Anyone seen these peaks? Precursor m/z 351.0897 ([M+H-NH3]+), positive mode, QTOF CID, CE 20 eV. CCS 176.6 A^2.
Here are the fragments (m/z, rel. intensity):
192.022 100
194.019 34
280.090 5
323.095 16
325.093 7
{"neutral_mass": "367.1088", "formula": "C20H18ClN3O2", "rdbe": "13", "groups": "amide, benzene ring, indole, aryl chloride", "smiles": "Cn1c(C(=O)N2Cc3ccccc3CC2C(N)=O)c(Cl)c2ccccc21"}
